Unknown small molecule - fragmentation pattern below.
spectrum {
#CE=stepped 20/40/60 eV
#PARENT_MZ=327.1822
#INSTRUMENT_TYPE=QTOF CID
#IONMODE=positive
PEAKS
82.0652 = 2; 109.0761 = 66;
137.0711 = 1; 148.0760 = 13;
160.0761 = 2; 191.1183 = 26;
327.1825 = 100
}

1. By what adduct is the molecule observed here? [M+H]+
2. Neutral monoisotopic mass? 326.1743
3. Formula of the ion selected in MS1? C18H23N4O2+
4. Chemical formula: C18H22N4O2
5. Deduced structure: c1cc2n(c(=O)c1)CC1CC2CN(C(=O)C(C)c2cnn(C)c2)C1
